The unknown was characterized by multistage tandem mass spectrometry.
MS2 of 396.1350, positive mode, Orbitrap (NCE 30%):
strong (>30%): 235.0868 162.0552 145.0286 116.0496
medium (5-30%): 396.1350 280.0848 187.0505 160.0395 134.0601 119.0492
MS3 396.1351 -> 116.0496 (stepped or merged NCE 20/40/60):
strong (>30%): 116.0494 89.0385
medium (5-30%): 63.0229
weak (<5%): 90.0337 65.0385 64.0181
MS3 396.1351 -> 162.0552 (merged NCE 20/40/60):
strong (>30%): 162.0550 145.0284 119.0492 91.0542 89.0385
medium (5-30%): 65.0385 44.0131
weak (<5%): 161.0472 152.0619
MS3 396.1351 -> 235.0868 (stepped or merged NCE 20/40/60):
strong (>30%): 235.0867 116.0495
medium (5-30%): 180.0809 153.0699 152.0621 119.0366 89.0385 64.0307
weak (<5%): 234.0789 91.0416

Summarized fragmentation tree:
C24H18N3O3+ -(C16H12N2O3)-> C8H6N+
C24H18N3O3+ -(C15H10N2O)-> C9H8NO2+
C24H18N3O3+ -(C9H7NO2)-> C15H11N2O+
Which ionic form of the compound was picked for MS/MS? [M+H]+. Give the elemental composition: C24H17N3O3. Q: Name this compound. N'-[(E)-{4-[(2-cyanobenzyl)oxy]phenyl}methylidene]-1-benzofuran-2-carbohydrazide. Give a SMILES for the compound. N#Cc1ccccc1COc1ccc(C=NNC(=O)c2cc3ccccc3o2)cc1.
